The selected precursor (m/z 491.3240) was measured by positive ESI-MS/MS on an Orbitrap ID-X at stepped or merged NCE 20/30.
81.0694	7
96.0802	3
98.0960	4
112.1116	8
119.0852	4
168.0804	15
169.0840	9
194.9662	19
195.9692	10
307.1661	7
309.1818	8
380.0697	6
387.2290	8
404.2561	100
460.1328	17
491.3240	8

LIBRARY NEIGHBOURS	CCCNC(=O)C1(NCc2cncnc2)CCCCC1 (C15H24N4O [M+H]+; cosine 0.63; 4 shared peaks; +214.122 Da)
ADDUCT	[M+H]+
FORMULA	C27H38N8O
FRAGMENTS	404.2561 C23H30N7+; 387.2290 C23H27N6+; 309.1818 C17H21N6+
NEUTRAL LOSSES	C4H9NO (morpholine) to 404.2561
RDBE	13
GROUPS	primary amine, tertiary amine, aniline nitrogen, benzene ring, morpholine, imidazole, pyrimidine
SMILES	NC1CCC(Nc2nc(Nc3ccc(CN4CCOCC4)cc3)c3ncn(C4CCCC4)c3n2)CC1
NAME	FLT3-IN-3
